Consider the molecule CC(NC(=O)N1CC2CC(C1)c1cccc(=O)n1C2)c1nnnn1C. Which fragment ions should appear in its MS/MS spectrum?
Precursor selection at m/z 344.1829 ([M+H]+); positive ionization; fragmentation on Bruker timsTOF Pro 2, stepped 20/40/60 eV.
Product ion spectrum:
132.045 4 C8H6NO+
133.053 7
134.061 3 C8H8NO+
146.061 20 C9H8NO+
148.076 5 C9H10NO+
154.071 3
158.061 6 C10H8NO+
159.068 4
160.077 42 C10H10NO+
172.076 6 C11H10NO+
174.092 17 C11H12NO+
189.103 19 C11H13N2O+
191.119 8 C11H15N2O+
217.098 100 C12H13N2O2+
260.140 60 C14H18N3O2+
344.184 90 C16H22N7O2+
